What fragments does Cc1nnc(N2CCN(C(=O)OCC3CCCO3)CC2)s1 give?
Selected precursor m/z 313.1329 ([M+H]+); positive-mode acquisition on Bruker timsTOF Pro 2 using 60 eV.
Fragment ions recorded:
**Major (over 30%)** 142.045 [C5H8N3S+] / 99.002 [C3H3N2S+] / 185.087 [C7H13N4S+]
**Moderate (5 to 30%)** 168.060 [C7H10N3S+] / 101.018 [C3H5N2S+] / 71.992 / 115.034 / 154.044 [C6H8N3S+]
Collision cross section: 162.1
